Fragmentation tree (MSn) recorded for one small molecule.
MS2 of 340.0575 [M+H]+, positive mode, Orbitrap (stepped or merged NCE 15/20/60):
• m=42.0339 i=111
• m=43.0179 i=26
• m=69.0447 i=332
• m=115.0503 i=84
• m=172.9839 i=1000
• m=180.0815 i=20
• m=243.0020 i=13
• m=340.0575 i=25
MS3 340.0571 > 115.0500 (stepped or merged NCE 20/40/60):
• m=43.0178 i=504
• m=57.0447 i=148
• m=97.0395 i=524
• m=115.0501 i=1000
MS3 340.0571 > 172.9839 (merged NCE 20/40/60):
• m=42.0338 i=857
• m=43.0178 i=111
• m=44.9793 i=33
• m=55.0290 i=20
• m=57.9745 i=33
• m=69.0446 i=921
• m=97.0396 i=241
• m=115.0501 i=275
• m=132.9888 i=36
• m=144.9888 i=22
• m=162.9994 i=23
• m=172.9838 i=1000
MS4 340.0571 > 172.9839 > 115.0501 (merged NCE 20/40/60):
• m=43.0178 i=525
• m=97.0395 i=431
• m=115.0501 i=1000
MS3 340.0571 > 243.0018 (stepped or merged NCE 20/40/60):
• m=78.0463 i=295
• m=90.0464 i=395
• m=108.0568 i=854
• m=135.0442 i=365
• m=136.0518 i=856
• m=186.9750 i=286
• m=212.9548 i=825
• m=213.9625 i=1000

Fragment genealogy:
C17H14N3OS2+ -(C12H9N)-> C5H5N2OS2+
Q: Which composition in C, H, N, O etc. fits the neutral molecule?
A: C17H13N3OS2
Q: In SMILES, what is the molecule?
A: Cc1nnc(SCC(=O)n2c3ccccc3c3ccccc32)s1
Q: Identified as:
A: 1-(9H-carbazol-9-yl)-2-[(5-methyl-1,3,4-thiadiazol-2-yl)sulfanyl]ethanone
